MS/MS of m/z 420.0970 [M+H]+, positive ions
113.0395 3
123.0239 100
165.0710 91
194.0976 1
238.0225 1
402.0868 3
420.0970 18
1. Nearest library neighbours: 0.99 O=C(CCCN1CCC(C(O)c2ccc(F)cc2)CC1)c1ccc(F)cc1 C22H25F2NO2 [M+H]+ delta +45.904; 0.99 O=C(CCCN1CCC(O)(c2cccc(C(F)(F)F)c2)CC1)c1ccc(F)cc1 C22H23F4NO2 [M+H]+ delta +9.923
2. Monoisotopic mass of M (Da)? 419.0896
3. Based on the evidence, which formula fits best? C21H23BrFNO2
4. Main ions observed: 402.0868 C21H22BrFNO+; 165.0710 C10H10FO+; 123.0239 C7H4FO+
5. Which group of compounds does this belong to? Organic oxygen compounds > Organooxygen compounds > Carbonyl compounds
6. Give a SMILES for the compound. O=C(CCCN1CCC(O)(c2ccc(Br)cc2)CC1)c1ccc(F)cc1
7. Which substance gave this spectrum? bromperidol
8. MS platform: Orbitrap ID-X
9. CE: NCE 20/30/60 merged
